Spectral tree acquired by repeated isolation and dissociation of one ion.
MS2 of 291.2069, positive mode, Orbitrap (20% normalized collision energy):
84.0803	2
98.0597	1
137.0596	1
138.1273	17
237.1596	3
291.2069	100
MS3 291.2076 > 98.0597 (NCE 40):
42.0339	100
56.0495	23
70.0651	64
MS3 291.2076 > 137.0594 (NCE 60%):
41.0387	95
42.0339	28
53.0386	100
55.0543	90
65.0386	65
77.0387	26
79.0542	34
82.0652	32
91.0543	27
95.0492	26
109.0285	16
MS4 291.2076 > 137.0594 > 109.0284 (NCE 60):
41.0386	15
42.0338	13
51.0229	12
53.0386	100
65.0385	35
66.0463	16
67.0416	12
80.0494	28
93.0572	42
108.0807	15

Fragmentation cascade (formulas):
C17H27N2O2+ -(C12H19NO)-> C5H8NO+
C17H27N2O2+ -(C9H18N2)-> C8H9O2+ -(C2H4)-> C6H5O2+
{"adduct": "[M+H]+", "formula": "C17H26N2O2", "smiles": "CC(C)c1ccoc1C(=O)NC1CCN(CC2CC2)CC1"}
